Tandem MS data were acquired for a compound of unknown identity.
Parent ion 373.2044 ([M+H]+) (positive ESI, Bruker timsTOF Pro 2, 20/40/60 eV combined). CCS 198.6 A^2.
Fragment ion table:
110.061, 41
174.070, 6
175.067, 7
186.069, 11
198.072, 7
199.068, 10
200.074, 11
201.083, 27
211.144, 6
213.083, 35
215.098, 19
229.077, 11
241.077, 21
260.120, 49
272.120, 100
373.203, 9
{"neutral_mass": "372.1962", "fragments": "272.120 C15H15FN3O+; 260.120 C14H15FN3O+; 241.077 C14H10FN2O+; 229.077 C13H10FN2O+; 215.098 C13H12FN2+; 213.083 C13H10FN2+; 201.083 C12H10FN2+; 200.074 C12H9FN2+", "formula": "C20H25FN4O2", "rdbe": "10", "groups": "amide, lactam, benzene ring, pyrazole, aryl fluoride", "smiles": "O=C(NCC1CC(=O)N(C)C1c1cnn(-c2ccc(F)cc2)c1)C(C)(C)C"}
